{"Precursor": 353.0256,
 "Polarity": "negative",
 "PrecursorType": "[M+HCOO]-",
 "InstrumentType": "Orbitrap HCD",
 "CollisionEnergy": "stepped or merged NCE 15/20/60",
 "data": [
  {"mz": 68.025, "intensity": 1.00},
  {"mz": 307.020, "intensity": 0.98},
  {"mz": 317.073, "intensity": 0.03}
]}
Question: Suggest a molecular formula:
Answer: C12H13BrN4O
Question: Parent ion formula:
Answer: C13H14BrN4O3-
Question: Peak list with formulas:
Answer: 307.020 C12H12BrN4O-; 68.025 C2H2N3-
Question: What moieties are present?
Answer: amide, benzene ring, aryl bromide
Question: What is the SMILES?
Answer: CC(CC(=O)Nc1ccc(Br)cc1)n1cncn1
